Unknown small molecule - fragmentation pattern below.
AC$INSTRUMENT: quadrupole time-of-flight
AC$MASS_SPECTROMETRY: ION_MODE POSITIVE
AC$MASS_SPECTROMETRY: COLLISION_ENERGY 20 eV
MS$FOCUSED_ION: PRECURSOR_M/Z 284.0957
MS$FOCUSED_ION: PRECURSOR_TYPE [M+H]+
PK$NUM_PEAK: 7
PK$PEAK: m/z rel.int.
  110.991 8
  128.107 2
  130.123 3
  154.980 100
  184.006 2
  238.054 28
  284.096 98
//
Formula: C13H17NO4S
Smiles: CCOCC1CCN(C(=O)c2ccc(C(=O)O)s2)C1
